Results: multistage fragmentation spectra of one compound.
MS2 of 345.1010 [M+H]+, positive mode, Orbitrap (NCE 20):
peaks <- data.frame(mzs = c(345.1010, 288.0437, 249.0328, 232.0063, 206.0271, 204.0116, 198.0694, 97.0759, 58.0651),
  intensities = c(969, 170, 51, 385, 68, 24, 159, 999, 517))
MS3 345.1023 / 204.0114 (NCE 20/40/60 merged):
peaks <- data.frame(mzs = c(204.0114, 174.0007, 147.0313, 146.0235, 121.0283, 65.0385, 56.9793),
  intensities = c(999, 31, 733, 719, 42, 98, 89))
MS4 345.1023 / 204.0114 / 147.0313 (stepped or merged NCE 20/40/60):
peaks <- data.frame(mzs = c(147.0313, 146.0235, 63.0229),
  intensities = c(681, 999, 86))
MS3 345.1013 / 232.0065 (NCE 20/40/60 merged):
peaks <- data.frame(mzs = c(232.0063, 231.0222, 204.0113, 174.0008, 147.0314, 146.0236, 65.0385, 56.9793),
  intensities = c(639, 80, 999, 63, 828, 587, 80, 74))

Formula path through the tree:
C16H17N4O3S+, minus C6H11N3O gives C10H6NO2S+
Q: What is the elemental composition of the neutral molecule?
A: C16H16N4O3S
Q: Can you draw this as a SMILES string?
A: CNC(C)Cc1noc(-c2cnc(-c3ccc4c(c3)OCO4)s2)n1
